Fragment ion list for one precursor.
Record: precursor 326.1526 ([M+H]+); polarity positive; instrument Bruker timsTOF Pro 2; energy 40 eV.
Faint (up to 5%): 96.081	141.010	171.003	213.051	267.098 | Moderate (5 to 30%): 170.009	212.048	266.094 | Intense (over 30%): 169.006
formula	C17H24ClNO3
groups	carboxylic acid; tertiary amine; benzene ring; aryl chloride
smiles	CCCOC1CCCN(Cc2cc(C(=O)O)ccc2Cl)CC1
